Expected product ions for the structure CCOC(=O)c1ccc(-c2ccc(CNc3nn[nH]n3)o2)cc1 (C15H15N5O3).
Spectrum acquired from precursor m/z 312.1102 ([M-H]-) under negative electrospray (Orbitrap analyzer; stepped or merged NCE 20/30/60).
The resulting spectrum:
41.003;0.04
41.014;0.09
42.009;0.17
83.023;0.48
126.011;0.02
156.057;0.03
173.060;0.02
215.071;0.02
229.087;0.07
241.061;0.04
255.088;0.02
269.093;0.71
312.110;1.00
